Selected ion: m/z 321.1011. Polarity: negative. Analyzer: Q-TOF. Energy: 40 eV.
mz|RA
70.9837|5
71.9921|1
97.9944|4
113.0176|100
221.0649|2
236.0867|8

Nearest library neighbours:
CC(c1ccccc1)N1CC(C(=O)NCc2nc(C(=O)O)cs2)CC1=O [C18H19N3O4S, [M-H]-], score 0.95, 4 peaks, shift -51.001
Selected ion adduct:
[M-H]-
Empirical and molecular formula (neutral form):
C14H18N4O3S
Which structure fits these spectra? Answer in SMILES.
c1(C)c(C(C)C(=O)NCc2nc(C(=O)O)cs2)c(C)nn1C
